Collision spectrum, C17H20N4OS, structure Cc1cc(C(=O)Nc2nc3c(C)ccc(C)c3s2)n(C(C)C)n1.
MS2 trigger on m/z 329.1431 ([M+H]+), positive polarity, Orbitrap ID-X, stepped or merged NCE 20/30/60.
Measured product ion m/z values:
Abundant, over 30%: 109.0393 [C5H5N2O+]	151.0865 [C8H11N2O+]	329.1432 [C17H21N4OS+]. Less abundant, 5 to 30%: 179.0637 [C9H11N2S+]	202.0431	205.0430 [C10H9N2OS+]	230.0384	287.0964 [C14H15N4OS+]. Low abundance, up to 5%: 53.0383	144.0807.
